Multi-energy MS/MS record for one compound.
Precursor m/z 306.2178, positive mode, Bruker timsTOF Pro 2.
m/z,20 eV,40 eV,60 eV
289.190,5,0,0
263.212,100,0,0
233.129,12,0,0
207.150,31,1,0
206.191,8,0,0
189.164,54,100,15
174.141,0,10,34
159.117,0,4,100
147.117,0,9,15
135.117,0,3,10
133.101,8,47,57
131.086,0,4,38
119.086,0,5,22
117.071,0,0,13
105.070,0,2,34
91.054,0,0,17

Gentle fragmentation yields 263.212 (C16H27N2O+) as the main ion, while stronger fragmentation makes 159.117 (C12H15+) the main ion.
Which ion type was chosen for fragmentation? [M+H]+. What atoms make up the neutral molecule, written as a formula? C17H27N3O2. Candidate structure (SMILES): Cc1cc(C(C)(C)C)cc(C)c1CCNC(=O)CNC(N)=O.
